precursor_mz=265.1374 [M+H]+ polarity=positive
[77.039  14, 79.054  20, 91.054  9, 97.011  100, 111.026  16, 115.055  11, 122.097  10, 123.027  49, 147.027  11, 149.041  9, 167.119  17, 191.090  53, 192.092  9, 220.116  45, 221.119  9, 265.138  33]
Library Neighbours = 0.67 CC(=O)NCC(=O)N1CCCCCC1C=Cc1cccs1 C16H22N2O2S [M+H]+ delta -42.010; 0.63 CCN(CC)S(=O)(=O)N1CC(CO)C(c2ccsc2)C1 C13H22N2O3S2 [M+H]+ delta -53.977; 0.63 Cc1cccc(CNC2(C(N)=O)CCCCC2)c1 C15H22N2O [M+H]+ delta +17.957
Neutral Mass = 264.1296
Formula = C14H20N2OS
Rdbe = 6
Smiles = NC(=O)CN1CCCCCC1C=Cc1cccs1
Instrument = Bruker timsTOF Pro 2
Collision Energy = 20/40/60 eV combined
Ccs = 158.9
